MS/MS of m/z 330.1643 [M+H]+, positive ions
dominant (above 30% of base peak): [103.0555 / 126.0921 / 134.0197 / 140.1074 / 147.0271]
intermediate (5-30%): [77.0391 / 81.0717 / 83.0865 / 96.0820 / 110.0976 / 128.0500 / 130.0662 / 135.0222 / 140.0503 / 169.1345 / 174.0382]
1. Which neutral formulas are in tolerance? C18H23N3OS (+2.6 ppm), C13H29FNO3PS (-5.9 ppm), C10H22ClF2N7O (+8.4 ppm); 40 CHNOPSFCl formulas within 10 ppm
2. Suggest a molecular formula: C18H23N3OS
3. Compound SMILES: CNC(=O)CC1CCN(Cc2ncc(-c3ccccc3)s2)CC1
4. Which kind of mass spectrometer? Bruker timsTOF Pro 2
5. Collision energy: 60 eV
6. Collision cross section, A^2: 184.3
